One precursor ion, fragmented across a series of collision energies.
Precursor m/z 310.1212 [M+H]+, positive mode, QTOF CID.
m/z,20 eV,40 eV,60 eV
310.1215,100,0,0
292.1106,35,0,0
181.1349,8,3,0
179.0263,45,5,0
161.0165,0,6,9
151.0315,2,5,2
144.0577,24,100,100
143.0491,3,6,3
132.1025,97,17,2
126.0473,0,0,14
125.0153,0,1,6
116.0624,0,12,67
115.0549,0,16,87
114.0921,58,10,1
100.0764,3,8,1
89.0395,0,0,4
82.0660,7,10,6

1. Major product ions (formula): 292.1106 C16H19ClNO2+, 179.0263 C10H8ClO+, 132.1025 C6H14NO2+, 126.0473 C10H6+, 116.0624 C9H8+, 115.0549 C9H7+, 114.0921 C6H12NO+
2. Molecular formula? C16H20ClNO3
3. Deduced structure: COC1CC(CO)N(C(=O)C2CC2c2cccc(Cl)c2)C1
